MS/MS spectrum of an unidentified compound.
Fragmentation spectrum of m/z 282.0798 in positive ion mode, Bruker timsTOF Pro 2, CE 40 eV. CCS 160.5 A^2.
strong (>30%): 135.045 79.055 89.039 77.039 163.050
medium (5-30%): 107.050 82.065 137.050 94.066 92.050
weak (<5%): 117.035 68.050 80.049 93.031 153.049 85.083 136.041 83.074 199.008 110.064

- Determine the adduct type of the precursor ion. [M+H-CH3OH]+
- Elemental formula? C14H19NO5S
- Anyone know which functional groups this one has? carboxylic acid, methoxy, sulfonamide, benzene ring, piperidine
- Propose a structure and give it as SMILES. COC1CCN(S(=O)(=O)c2ccc(CC(=O)O)cc2)CC1
